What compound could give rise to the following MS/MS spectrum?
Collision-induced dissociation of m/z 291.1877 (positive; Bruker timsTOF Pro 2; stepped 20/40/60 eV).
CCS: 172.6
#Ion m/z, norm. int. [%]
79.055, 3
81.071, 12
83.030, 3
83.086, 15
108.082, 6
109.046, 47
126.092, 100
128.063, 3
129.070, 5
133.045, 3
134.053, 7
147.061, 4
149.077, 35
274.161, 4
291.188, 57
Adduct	[M+H]+
Neutral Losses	H3N (ammonia) to 274.161
Formula	C17H23FN2O
Smiles	NC(=O)C1CCCC(NC2CC(c3ccc(F)cc3)C2)C1
